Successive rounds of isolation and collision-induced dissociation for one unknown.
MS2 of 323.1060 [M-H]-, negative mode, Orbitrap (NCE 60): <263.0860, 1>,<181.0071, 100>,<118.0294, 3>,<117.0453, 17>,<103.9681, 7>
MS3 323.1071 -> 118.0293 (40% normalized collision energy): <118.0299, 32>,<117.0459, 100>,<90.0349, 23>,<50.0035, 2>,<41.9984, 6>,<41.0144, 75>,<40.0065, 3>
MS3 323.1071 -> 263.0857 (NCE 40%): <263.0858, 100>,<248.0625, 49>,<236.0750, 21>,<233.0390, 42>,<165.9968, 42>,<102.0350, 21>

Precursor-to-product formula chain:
C15H19N2O4S- -(C2H4O2)-> C13H15N2O2S-
{"formula": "C15H20N2O4S", "smiles": "CC(C)(C)CC(CC(=O)O)NS(=O)(=O)c1ccccc1C#N"}
